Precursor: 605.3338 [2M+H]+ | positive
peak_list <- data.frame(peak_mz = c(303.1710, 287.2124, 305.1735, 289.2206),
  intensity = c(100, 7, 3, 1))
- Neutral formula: C17H22N2O3
- Instrument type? Bruker timsTOF Pro 2
- CE: 20 eV
- CCS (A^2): 247.8
